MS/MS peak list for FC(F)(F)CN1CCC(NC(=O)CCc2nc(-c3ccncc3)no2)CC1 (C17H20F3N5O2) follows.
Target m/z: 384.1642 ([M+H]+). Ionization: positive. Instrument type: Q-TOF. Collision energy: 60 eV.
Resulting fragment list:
HIGH: [121.041, 120.057, 110.022]
MID: [166.085, 105.046, 138.053, 112.038, 174.067, 92.032, 79.043, 164.069]
LOW: [83.012, 124.038, 78.035, 146.073, 82.066]
